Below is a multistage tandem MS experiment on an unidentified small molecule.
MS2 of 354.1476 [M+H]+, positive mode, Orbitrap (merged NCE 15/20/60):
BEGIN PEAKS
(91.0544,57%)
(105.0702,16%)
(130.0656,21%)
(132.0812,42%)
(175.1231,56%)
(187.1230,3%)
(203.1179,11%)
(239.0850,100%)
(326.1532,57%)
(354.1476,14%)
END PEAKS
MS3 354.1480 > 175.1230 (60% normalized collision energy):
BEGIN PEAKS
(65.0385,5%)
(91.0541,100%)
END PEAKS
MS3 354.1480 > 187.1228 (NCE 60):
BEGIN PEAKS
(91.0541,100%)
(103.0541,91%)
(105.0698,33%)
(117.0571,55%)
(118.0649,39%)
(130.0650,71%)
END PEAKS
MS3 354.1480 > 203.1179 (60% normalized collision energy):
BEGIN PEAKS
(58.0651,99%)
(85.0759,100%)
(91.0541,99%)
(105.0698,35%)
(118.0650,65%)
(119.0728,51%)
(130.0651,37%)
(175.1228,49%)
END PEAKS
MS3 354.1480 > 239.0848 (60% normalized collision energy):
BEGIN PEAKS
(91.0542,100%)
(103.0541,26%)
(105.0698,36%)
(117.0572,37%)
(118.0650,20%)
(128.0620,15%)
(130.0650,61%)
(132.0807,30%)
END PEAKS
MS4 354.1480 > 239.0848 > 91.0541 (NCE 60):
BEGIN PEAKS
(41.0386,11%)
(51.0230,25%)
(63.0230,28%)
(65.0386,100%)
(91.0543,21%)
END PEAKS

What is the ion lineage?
C16H24N3O4S+ -(C5H9NO4S)-> C11H15N2+
C16H24N3O4S+ -(C4H9NO4S)-> C12H15N2+
C16H24N3O4S+ -(C4H9NO3S)-> C12H15N2O+
C16H24N3O4S+ -(C5H9NO2)-> C11H15N2O2S+ -(C4H8N2O2S)-> C7H7+
- Based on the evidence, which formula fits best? C16H23N3O4S
- Output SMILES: O=C1NCCCN(S(=O)(=O)N2CCOCC2)C1Cc1ccccc1
